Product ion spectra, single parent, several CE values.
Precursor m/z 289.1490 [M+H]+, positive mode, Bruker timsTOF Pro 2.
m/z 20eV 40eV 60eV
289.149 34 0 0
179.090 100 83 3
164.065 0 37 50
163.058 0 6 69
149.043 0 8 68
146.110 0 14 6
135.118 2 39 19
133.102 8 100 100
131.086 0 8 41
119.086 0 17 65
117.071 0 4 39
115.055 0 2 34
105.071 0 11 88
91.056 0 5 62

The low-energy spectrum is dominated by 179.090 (C11H15S+), the high-energy spectrum by 133.102 (C10H13+).
Note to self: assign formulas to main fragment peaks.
179.090 C11H15S+, 164.065 C10H12S+, 163.058 C10H11S+, 149.043 C9H9S+, 135.118 C10H15+, 133.102 C10H13+, 131.086 C10H11+, 119.086 C9H11+
What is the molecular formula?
C15H20N4S
Structural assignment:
Cc1cc(C)c(C)c(SCc2nnnn2C2CC2)c1C
